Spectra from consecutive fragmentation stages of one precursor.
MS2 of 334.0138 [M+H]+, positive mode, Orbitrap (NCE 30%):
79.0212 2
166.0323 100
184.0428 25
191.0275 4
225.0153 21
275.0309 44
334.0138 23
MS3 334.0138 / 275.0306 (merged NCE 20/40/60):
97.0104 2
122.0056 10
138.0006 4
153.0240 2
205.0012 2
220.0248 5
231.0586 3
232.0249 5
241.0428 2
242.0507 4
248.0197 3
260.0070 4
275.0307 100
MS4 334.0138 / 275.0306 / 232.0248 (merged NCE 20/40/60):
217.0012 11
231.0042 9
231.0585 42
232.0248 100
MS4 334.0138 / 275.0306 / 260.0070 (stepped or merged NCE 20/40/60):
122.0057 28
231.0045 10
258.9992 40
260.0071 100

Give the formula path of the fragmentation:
C14H12N3OS3+, minus CHNS gives C13H11N2OS2+, minus CHNO gives C12H10NS2+
C14H12N3OS3+, minus CHNS gives C13H11N2OS2+, minus CH3 gives C12H8N2OS2+
{"formula": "C14H11N3OS3", "smiles": "Cc1sc2nc3n(c(=O)c2c1C)N=C(c1cccs1)CS3"}
